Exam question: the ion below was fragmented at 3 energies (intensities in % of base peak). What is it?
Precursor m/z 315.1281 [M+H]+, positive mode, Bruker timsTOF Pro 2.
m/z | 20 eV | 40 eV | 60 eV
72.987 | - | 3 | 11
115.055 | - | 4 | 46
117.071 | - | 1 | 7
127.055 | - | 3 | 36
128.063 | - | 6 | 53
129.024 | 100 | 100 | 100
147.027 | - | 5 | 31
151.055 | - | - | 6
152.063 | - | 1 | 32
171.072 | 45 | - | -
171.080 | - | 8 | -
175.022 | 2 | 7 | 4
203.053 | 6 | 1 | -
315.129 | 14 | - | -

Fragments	171.072 C6H11N4S+, 152.063 C12H8+, 129.024 C3H5N4S+, 128.063 C10H8+, 127.055 C10H7+, 115.055 C9H7+
Formula	C16H18N4OS
Smiles	CC(C)n1nnnc1SCCOc1cccc2ccccc12
